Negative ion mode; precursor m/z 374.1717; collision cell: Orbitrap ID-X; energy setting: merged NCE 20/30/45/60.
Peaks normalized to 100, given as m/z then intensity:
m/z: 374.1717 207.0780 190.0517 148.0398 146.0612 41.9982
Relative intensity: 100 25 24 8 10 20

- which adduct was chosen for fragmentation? [M-H]-
- Candidate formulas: C19H25N3O5 (-1.2 ppm), C10H27F2N9S2 (-2.4 ppm), C12H30FN5O3S2 (+4.2 ppm); 32 CHNOPSFCl formulas within 5 ppm
- Formula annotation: C19H25N3O5
- Please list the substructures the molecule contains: amide; lactam; methoxy; benzene ring
- Which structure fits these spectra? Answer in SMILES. COc1cccc(C(=O)NCC(=O)NC2CCC(=O)NC2C2CCCO2)c1
